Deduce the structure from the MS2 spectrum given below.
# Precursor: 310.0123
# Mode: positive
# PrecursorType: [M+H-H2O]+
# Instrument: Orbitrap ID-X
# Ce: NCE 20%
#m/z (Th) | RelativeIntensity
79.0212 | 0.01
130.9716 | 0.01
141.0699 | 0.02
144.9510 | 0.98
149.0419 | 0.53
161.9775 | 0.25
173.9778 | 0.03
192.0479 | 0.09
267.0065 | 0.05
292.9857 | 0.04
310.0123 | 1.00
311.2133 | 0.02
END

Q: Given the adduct [M+H-H2O]+, what is the neutral mass? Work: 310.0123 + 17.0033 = 327.0156 Da.
Formula: C14H14ClNO2S2, +0.4 ppm, RDBE 8 (one of 48 candidates at 5 ppm).
Explaining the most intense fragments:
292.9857 C14H10ClOS2+, loss of ammonia (H3N)
192.0479 C10H10NOS+, loss of C4H3ClS
161.9775 C5H5ClNOS+, loss of C9H8S
149.0419 C9H9S+, loss of C5H4ClNOS
144.9510 C5H2ClOS+, loss of C9H11NS
Annotated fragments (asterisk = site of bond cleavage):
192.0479 *C(=O)NCC1(*)CCCc2sccc21
161.9775 *NC(=O)c1ccc(Cl)s1
149.0419 *CC1(*)CCCc2sccc21
144.9510 *C(=O)c1ccc(Cl)s1
The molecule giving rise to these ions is O=C(NCC1(O)CCCc2sccc21)c1ccc(Cl)s1 (C14H14ClNO2S2).
